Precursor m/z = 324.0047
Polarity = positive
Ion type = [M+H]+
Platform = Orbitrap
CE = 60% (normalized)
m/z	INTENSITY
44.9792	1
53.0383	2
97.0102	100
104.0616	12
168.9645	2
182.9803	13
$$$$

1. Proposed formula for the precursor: C14H15BrNOS+
2. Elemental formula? C14H14BrNOS
3. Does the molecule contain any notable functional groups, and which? amide; benzene ring; thiophene; aryl bromide
4. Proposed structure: O=C(CCc1ccccc1Br)NCc1ccsc1
